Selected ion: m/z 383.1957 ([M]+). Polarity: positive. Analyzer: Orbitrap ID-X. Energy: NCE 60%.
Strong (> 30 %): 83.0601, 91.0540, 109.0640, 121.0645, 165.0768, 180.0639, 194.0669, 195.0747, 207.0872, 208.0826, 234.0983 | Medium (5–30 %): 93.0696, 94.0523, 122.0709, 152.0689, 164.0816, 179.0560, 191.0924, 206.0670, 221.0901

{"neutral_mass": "383.1957", "formula": "C20H25N5O3", "precursor_ion": "C20H25N5O3+", "fragments": "234.0983 C10H12N5O2+; 208.0826 C8H10N5O2+; 195.0747 C7H9N5O2+; 194.0669 C7H8N5O2+; 180.0639 C7H8N4O2+; 121.0645 C8H9O+; 109.0640 C7H9O+; 91.0540 C7H7+", "groups": "methoxy; benzene ring; piperidine; imidazole; pyrimidine", "smiles": "COc1ccccc1CC1CCN(c2nc3c(c(=O)[nH]c(=O)n3C)n2C)CC1"}
